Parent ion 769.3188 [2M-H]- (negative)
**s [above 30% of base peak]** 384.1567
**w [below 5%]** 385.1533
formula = C20H23N3O5
fragments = 384.1567 C20H22N3O5-
instrument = Bruker timsTOF Pro 2
collision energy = 20 eV
ccs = 261.2
